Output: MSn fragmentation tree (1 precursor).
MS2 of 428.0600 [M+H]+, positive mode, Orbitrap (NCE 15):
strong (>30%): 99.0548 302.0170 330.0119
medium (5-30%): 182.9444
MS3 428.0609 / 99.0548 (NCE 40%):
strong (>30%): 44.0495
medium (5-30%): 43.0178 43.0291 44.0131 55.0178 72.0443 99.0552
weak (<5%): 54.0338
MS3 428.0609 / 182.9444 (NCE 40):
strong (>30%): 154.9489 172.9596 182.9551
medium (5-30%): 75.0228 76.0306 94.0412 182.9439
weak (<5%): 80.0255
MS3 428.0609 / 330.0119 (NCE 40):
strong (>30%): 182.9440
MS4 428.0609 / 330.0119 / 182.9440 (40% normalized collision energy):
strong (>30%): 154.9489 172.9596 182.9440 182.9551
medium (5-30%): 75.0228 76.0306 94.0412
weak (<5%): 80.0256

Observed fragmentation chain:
C20H19BrN3O3+, minus C16H12BrNO2 gives C4H7N2O+
C20H19BrN3O3+, minus C13H15N3O2 gives C7H4BrO+
C20H19BrN3O3+, minus C4H6N2O gives C16H13BrNO2+, minus C9H9NO gives C7H4BrO+
FORMULA: C20H18BrN3O3
SMILES: Cc1cc(NC(=O)C(Cc2ccccc2)NC(=O)c2cccc(Br)c2)no1
